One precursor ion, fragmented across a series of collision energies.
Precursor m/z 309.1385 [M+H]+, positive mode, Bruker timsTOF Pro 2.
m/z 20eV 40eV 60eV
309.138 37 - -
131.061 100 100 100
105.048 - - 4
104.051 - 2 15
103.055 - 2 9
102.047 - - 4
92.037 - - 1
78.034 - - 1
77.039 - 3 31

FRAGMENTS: 131.061 C8H7N2+; 77.039 C6H5+
FORMULA: C14H20N4O2S
SMILES: CCNS(=O)(=O)C1CCN(Cc2cccc3cn[nH]c23)C1
